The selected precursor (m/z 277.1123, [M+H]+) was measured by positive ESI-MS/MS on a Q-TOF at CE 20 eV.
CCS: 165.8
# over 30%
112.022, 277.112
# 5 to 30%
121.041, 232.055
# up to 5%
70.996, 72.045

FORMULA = C13H16N4OS
NEUTRAL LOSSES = C2H7N (dimethylamine or ethylamine) to 232.055
RDBE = 8
NAME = N,N-dimethyl-6-{[(2-methyl-1,3-thiazol-4-yl)methyl]amino}pyridine-3-carboxamide
SMILES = Cc1nc(CNc2ccc(C(=O)N(C)C)cn2)cs1
